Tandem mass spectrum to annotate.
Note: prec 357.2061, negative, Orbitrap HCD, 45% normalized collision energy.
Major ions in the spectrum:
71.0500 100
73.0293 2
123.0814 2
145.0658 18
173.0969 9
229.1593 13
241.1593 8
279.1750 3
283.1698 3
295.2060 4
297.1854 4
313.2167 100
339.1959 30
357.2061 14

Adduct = [M-H]-
Fragments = 339.1959 C22H27O3-; 313.2167 C21H29O2-; 297.1854 C20H25O2-; 241.1593 C17H21O-; 229.1593 C16H21O-; 173.0969 C12H13O-; 145.0658 C10H9O-; 71.0500 C4H7O-
Formula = C22H30O4
Smiles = CC12CCC(=O)C=C1C=CC1C2CCC2(C)C1CCC2(O)CCC(=O)O
Name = Canrenoic acid
